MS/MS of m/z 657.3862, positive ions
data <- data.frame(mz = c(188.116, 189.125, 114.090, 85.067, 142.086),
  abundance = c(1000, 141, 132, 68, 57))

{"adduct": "[2M+H]+", "formula": "C18H24N4O2", "name": "2,2-dimethyl-N-({[3-(2-phenylethyl)-1H-pyrazol-5-yl]carbamoyl}methyl)propanamide", "smiles": "C(Cc1ccccc1)c1cc(NC(=O)CNC(=O)C(C)(C)C)[nH]n1", "instrument": "Bruker timsTOF Pro 2", "collision_energy": "60 eV", "ccs": "263.7"}
